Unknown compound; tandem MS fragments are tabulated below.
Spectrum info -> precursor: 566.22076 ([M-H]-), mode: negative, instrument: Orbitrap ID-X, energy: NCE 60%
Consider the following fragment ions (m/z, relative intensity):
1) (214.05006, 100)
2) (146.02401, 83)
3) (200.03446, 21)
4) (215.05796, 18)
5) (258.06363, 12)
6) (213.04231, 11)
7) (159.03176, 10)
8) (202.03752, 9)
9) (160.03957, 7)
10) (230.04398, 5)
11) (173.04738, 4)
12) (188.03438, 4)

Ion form [M-H]-; neutral M computed as 566.22076 + 1.0073 = 567.2280.
Elemental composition C32H30FN5O4 (-0.3 ppm, RDBE 20), picked from 214 formulas within 5 ppm.
Explaining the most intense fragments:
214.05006 C12H8NO3-, loss of C20H21FN4O
200.03446 C11H6NO3-, loss of C21H23FN4O
188.03438 C10H6NO3-, loss of C22H23FN4O
The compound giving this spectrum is Mezigdomide, C32H30FN5O4, SMILES N#Cc1ccc(N2CCN(Cc3ccc(COc4cccc5c4CN(C4CCC(=O)NC4=O)C5=O)cc3)CC2)c(F)c1.
